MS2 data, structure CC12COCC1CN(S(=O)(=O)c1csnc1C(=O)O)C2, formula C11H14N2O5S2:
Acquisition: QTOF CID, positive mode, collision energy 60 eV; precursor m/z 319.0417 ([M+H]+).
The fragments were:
- INTENSE, >30%: 94.066 [C6H8N+],175.948 [C4H2NO3S2+],104.947,83.991 [C3H2NS+],96.081 [C6H10N+]
- MODERATE, 5-30%: 79.055 [C6H7+],84.082 [C5H10N+],77.040 [C6H5+],81.070 [C6H9+],91.055 [C7H7+],95.050 [C6H7O+],126.973 [C4HNO2S+]
